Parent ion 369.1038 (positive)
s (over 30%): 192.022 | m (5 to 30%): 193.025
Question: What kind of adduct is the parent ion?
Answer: [M+H]+
Question: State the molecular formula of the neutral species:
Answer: C17H21ClN2O3S
Question: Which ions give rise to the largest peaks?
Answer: 192.022 C10H7ClNO+
Question: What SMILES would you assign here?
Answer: C(CC)N(C(=O)c1c(Cl)c2ccccc2n1C)C1CCS(=O)(=O)C1
Question: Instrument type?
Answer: Bruker timsTOF Pro 2
Question: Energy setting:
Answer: 20 eV
Question: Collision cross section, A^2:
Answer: 181.1
